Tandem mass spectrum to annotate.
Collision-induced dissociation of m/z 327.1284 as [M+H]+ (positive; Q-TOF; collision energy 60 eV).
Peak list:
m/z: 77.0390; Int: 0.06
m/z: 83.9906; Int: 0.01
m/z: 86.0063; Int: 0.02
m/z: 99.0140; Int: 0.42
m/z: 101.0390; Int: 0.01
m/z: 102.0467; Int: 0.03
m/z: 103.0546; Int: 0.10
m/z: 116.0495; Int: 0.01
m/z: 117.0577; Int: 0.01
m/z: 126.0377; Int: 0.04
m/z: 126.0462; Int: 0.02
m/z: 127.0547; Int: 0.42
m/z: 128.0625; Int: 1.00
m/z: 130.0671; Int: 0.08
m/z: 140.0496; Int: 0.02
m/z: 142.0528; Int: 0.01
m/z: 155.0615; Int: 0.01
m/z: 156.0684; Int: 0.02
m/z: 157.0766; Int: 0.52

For [M+H]+ the neutral molecule weighs 327.1284 - 1.0073 = 326.1211.
Mass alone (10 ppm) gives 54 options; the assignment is C17H18N4OS, error +3.0 ppm, RDBE 11.
Identify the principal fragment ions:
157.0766 C10H9N2+, loss of C7H10N2OS
126.0377 C6H8NS+, loss of C11H11N3O
99.0140 C4H5NS+, loss of C13H14N3O
77.0390 C6H5+, loss of C11H14N4OS; phenyl
Hence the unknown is CCCc1ncc(C(=O)NCc2ccc(-c3ccn[nH]3)cc2)s1, corresponding to C17H18N4OS.
